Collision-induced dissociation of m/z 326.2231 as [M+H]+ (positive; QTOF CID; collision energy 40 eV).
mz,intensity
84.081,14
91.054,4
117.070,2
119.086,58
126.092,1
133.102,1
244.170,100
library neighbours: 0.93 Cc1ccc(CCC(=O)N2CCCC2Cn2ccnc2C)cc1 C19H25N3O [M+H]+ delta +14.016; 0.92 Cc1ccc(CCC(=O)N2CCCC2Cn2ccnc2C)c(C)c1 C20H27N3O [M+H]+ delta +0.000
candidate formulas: C20H27N3O (+1.3 ppm), C12H31N5O3S (+3.3 ppm), C10H28FN9S (-4.4 ppm), C16H33ClFNO2 (-7.9 ppm); 16 CHNOPSFCl formulas within 10 ppm
formula: C20H27N3O
rdbe: 9
groups: amide, benzene ring, pyrrolidine, imidazole
smiles: CCc1ccc(CCC(=O)N2CCCC2Cn2ccnc2C)cc1
name: 3-(4-ethylphenyl)-1-{2-[(2-methyl-1H-imidazol-1-yl)methyl]pyrrolidin-1-yl}propan-1-one
